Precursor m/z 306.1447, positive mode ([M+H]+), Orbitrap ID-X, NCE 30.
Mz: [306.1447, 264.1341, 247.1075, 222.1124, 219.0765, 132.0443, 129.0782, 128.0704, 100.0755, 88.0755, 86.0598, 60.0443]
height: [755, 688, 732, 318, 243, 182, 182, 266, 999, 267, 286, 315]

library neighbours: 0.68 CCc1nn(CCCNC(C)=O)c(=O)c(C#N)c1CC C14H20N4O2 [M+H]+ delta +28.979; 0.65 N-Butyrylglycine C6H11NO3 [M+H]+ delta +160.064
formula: C15H19N3O4
smiles: CC(=O)NN=Cc1ccc(OCC(=O)N2CCOCC2)cc1
